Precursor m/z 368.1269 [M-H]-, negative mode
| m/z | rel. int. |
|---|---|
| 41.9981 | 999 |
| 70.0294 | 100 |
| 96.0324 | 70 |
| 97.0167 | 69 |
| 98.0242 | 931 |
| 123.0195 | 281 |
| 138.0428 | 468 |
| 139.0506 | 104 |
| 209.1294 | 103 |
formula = C16H23N3O5S
smiles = Cc1noc(C)c1S(=O)(=O)NC(=O)C1CC(=O)N(C2CCCCC2)C1
instrument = Orbitrap ID-X
collision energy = NCE 60
